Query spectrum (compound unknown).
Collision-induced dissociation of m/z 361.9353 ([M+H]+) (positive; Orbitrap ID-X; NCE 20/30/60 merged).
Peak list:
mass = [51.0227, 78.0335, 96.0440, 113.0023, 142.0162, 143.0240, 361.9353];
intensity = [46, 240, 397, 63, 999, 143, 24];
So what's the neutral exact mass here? 360.9287. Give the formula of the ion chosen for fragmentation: C11H10BrClN3O2S+. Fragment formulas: 142.0162 C5H5ClN3+, 78.0335 C5H4N+. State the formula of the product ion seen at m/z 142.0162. C5H5ClN3+. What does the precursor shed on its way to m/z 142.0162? C6H5BrO2S. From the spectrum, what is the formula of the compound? C11H9BrClN3O2S. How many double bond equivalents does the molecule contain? 8. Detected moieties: aniline nitrogen; sulfonamide; benzene ring; pyridine; aryl chloride; aryl bromide. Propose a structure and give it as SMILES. c1cc(S(=O)(=O)NNc2cccc(Cl)n2)ccc1Br.
